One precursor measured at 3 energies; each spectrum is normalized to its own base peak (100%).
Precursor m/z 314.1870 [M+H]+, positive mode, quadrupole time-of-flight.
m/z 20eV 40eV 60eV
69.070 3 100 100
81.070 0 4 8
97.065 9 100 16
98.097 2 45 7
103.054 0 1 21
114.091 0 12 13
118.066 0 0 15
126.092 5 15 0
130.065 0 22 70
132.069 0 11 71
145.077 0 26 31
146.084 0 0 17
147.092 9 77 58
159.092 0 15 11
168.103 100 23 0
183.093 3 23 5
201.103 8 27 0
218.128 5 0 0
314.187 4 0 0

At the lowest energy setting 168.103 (C9H14NO2+) is the base peak; at the highest, 69.070 (C5H9+) is.
Q: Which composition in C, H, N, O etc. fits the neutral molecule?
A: C18H23N3O2
Q: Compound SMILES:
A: Cc1cc2cc(NC(=O)CCNC(=O)C3CCCC3)ccc2[nH]1
